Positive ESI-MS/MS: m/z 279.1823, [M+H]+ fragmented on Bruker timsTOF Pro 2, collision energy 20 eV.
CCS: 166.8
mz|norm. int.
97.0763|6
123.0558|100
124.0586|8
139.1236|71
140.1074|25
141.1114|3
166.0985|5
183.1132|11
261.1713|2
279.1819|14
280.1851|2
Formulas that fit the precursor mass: C11H23FN4O3 (-1.4 ppm), C14H22N4O2 (+2.7 ppm), C13H26O6 (+7.5 ppm), C11H26N4O2S (-9.4 ppm); 8 CHNOPSFCl formulas within 10 ppm. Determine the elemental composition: C14H22N4O2. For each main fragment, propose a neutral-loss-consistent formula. 183.1132 C9H15N2O2+; 166.0985 C8H12N3O+; 140.1074 C8H14NO+; 139.1236 C8H15N2+; 123.0558 C6H7N2O+; 97.0763 C5H9N2+. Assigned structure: Cc1c(C(=O)NCCN2CCCCCC2=O)cnn1C.
